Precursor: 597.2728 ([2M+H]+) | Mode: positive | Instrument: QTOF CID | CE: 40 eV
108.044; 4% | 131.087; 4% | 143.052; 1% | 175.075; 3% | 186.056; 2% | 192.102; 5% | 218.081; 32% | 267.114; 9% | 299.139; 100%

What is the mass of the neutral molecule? 298.1317. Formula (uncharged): C17H18N2O3. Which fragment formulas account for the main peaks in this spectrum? 299.139 C17H19N2O3+, 267.114 C16H15N2O2+, 218.081 C12H12NO3+. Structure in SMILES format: COC(=O)c1cccc2c1CCN(C(=O)c1c[nH]cc1C)C2. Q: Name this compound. methyl 2-(4-methyl-1H-pyrrole-3-carbonyl)-1,2,3,4-tetrahydroisoquinoline-5-carboxylate.
